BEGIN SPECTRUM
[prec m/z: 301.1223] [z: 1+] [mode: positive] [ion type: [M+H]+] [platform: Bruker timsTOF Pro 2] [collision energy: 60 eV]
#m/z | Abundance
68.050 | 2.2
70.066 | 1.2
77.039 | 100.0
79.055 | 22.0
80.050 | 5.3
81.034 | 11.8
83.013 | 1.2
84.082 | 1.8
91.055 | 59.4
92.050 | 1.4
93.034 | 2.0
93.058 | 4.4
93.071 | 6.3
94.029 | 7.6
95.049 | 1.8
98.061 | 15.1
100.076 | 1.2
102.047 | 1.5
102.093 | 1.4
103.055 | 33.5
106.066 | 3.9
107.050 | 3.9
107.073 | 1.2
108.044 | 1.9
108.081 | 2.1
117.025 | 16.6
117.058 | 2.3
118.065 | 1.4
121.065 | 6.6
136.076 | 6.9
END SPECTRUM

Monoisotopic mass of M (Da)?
300.1144
Precursor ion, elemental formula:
C13H21N2O4S+
What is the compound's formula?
C13H20N2O4S
Count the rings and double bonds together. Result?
5
Proposed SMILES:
C1COC(C)CN1S(=O)(=O)N1CCCC1c1ccco1
Compound:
4-{[2-(furan-2-yl)pyrrolidin-1-yl]sulfonyl}-2-methylmorpholine
